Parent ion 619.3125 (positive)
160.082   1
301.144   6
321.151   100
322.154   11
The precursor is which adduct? [2M+Na]+
Which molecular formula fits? C14H20F2N4O
MS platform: Bruker timsTOF Pro 2
Collision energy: 40 eV
Collision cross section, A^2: 231.7
